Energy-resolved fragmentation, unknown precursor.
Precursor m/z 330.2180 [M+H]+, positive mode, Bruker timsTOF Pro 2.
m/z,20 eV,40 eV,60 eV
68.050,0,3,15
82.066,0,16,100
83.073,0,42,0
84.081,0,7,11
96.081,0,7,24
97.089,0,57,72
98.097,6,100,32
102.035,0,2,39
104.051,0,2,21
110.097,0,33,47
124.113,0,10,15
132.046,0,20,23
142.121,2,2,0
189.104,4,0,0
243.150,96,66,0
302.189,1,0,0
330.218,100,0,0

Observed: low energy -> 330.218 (C19H28N3O2+) base peak; high energy -> 82.066 (C5H8N+) base peak.
Q: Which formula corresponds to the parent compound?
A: C19H27N3O2
Q: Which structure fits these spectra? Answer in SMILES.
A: CC1C(N2CCOCC2)CCN1CCCOc1ccc(C#N)cc1
